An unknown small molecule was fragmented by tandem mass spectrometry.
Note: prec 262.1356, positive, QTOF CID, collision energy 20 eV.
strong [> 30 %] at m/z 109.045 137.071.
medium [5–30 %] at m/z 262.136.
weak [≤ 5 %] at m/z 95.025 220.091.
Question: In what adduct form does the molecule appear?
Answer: [M+H]+
Question: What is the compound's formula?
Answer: C14H16FN3O
Question: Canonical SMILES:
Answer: CC(C)n1cc(C(=O)NCc2ccc(F)cc2)cn1
